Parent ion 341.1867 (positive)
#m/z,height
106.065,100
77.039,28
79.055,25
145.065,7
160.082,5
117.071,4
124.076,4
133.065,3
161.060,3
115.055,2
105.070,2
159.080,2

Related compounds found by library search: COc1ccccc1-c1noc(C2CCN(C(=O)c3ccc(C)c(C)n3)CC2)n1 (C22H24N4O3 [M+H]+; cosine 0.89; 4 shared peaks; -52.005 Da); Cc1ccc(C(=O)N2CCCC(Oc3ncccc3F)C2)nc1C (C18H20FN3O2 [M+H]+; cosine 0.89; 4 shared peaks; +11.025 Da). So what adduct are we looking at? [M+H]+. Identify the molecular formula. C20H24N2O3. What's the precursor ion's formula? C20H25N2O3+. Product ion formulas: 145.065 C10H9O+, 117.071 C9H9+, 106.065 C7H8N+, 79.055 C6H7+, 77.039 C6H5+. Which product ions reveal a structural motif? 77.039 = phenyl. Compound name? 3-(4-ethylpyridine-2-carbonyl)-7,8-dimethoxy-2,3,4,5-tetrahydro-1H-3-benzazepine. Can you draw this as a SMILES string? c1(OC)cc2c(cc1OC)CCN(C(=O)c1cc(CC)ccn1)CC2. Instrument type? Bruker timsTOF Pro 2. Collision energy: 60 eV. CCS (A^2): 177.3.
